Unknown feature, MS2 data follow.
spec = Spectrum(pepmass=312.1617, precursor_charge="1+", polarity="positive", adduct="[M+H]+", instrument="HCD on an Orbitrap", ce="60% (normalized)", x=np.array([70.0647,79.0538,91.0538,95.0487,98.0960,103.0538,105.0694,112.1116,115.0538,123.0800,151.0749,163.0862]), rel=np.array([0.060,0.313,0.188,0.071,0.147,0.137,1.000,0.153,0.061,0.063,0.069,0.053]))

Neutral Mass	311.1555
Precursor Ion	C16H26NO3S+
Formula	C16H25NO3S
Groups	methoxy, sulfonamide, benzene ring, piperidine
Smiles	COc1c(C)cc(S(=O)(=O)N2CC(C)CC(C)C2)cc1C
